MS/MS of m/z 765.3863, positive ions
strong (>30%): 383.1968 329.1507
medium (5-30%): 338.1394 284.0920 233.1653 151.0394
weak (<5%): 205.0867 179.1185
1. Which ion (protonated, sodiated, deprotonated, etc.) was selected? [2M+H]+
2. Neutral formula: C22H26N2O4
3. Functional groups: amide, methoxy, benzene ring
4. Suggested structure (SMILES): CCNC(=O)c1ccc(C)c(NC(=O)c2ccc(OC)cc2OCC2CC2)c1
5. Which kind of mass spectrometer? Bruker timsTOF Pro 2
6. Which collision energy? 40 eV
7. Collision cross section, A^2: 270.1
